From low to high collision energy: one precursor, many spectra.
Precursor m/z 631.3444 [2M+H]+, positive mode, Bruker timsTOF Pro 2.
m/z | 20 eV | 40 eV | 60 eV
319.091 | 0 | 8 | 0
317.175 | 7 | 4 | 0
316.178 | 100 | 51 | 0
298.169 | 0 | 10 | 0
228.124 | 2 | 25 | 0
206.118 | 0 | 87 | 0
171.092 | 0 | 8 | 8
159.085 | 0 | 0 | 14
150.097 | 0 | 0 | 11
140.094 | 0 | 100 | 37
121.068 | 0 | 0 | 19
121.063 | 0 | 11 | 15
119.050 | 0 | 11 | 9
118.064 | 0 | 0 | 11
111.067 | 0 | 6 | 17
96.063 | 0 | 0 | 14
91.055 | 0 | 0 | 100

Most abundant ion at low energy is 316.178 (C16H22N5O2+); at high energy it is 91.055 (C7H7+).
Fragments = 316.178 C16H22N5O2+, 298.169 C16H20N5O+, 206.118 C12H16NO2+, 140.094 C5H10N5+, 118.064 C8H8N+, 111.067 C4H7N4+, 91.055 C7H7+
Formula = C16H21N5O2
Smiles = c1(CNC(c2ccccc2)C(C)(C)C(=O)O)nnnn1C1CC1
